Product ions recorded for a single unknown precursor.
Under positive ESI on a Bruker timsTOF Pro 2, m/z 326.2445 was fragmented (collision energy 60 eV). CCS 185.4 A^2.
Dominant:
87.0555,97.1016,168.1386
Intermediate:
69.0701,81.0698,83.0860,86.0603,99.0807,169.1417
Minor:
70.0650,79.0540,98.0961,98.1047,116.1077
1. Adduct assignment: [M+H]+
2. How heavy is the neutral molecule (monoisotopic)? 325.2365
3. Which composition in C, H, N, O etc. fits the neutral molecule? C17H31N3O3
4. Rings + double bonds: 4
5. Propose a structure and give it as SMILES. CC(NC(=O)NCCNC(=O)CC1CCCCC1)C1CCCO1
